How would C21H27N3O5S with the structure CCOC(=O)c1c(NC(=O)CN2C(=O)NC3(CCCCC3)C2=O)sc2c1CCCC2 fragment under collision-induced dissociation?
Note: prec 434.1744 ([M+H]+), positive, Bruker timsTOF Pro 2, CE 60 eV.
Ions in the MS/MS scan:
strong (above 30% of base peak): 81.070 [C6H9+]; 98.097 [C6H12N+]; 235.054; 263.049
medium (5-30%): 110.096 [C7H12N+]; 153.103 [C8H13N2O+]; 237.070
Ion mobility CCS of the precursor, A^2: 211.7
